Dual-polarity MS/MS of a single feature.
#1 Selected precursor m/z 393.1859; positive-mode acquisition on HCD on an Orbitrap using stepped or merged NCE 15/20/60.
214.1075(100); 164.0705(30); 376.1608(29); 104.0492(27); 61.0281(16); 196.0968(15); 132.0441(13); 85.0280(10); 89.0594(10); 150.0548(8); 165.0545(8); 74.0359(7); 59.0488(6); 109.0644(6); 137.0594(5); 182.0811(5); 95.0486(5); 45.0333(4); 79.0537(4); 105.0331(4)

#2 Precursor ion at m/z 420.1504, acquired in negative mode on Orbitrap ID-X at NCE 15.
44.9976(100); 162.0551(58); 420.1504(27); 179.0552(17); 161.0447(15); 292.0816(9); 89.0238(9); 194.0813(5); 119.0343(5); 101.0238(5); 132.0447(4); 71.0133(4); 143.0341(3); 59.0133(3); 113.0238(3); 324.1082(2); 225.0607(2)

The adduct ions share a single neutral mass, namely 375.1521 from 393.1859 as [M+NH4]+, 375.1522 from 420.1504 as [M+HCOO]-.
{"formula": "C16H25NO9", "fragments": "from the [M+HCOO]- precursor, 292.0816 C14H14NO6-; 179.0552 C6H11O6-; 162.0551 C9H8NO2-; 161.0447 C6H9O5-; 44.9976 CHO2-", "np_class": "Amino acids and Peptides; Amino acid glycosides", "name": "Simmondsin", "smiles": "COC1CC(OC2OC(CO)C(O)C(O)C2O)C(=CC#N)C(O)C1OC", "main_genus": "Simmondsia"}
